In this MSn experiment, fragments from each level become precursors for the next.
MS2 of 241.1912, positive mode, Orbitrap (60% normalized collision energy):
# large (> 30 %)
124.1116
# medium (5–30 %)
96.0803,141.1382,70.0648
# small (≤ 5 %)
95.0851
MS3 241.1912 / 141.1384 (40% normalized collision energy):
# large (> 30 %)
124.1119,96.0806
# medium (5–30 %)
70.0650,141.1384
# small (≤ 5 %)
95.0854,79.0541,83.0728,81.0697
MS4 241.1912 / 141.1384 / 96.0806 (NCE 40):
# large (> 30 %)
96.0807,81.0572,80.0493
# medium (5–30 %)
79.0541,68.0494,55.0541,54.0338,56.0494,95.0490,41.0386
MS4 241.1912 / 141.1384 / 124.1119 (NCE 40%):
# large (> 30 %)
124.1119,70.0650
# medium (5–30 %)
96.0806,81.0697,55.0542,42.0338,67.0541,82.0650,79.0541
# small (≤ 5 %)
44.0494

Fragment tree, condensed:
C13H25N2O2+, minus C5H8O2 gives C8H17N2+, minus C2H7N gives C6H10N+
C13H25N2O2+, minus C5H8O2 gives C8H17N2+, minus H3N gives C8H14N+
{"adduct": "[M+H]+", "formula": "C13H24N2O2", "smiles": "CC(C)(C)OC(=O)N1CCCC12CCCNC2"}
